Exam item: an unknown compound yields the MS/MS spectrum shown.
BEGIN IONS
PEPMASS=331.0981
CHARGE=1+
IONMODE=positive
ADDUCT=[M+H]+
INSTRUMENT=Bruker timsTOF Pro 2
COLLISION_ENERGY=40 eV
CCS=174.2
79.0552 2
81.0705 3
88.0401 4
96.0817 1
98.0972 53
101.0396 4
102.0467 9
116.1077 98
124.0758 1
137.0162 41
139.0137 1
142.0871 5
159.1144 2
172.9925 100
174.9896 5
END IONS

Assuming [M+H]+, subtracting the adduct gives 331.0981 - 1.0073 = 330.0908 Da for the neutral.
Elemental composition C15H20Cl2N2O2 (+1.9 ppm, RDBE 6), picked from 84 formulas within 10 ppm.
Assigned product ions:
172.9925 C8H7Cl2+, loss of C7H14N2O2
137.0162 C8H6Cl+, loss of C7H15ClN2O2
116.1077 C6H14NO+, loss of C9H7Cl2NO
102.0467 C8H6+, loss of C7H15Cl2N2O2
98.0972 C6H12N+, loss of C9H9Cl2NO2
Substructures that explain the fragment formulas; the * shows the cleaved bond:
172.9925 *C(C)c1ccc(Cl)cc1Cl
116.1077 *N1CCCC(CO)C1
98.0972 *CC1CCCN(*)C1
Final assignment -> N-[(1S)-1-(2,4-dichlorophenyl)ethyl]-3-(hydroxymethyl)piperidine-1-carboxamide, C15H20Cl2N2O2, C(C)(NC(=O)N1CCCC(CO)C1)c1ccc(Cl)cc1Cl
